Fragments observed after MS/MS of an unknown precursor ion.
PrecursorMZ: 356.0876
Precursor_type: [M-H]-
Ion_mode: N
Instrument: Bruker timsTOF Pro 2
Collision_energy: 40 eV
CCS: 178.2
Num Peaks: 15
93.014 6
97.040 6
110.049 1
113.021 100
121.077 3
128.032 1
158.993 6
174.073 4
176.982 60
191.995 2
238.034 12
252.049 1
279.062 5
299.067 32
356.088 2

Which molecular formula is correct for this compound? C15H17F2N3O3S
Annotated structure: Cc1nnc(CC2CCC(NS(=O)(=O)c3cccc(F)c3F)C2)o1
